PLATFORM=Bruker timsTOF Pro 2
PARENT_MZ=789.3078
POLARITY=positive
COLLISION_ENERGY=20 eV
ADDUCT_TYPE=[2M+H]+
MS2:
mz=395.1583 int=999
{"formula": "C20H21F3N2O3", "precursor_ion": "C40H43F6N4O6+"}
